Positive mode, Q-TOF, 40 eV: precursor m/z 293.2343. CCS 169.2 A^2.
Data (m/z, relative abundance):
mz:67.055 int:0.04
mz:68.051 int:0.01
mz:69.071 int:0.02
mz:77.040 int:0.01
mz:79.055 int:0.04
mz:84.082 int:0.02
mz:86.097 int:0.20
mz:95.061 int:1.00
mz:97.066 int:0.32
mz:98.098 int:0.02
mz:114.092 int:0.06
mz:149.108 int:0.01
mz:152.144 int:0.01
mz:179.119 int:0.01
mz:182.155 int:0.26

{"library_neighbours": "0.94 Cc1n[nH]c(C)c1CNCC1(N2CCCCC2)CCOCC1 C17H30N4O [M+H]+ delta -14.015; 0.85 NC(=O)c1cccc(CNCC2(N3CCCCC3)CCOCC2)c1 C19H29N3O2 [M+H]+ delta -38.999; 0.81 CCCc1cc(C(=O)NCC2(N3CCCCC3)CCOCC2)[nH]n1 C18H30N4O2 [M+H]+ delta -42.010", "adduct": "[M+H]+", "candidate_formulas": "C16H28N4O (+2.4 ppm), C15H32O5 (+7.0 ppm), C13H32N4OS (-9.1 ppm); 7 CHNOPSFCl formulas within 10 ppm", "formula": "C16H28N4O", "fragments": "182.155 C11H20NO+, 114.092 C6H12NO+, 97.066 C6H9O+, 95.061 C5H7N2+, 86.097 C5H12N+, 79.055 C6H7+, 67.055 C5H7+", "groups": "secondary amine, tertiary amine, piperidine, pyrazole", "smiles": "O1CCC(CNCc2c[nH]nc2C)(N2CCCCC2)CC1"}
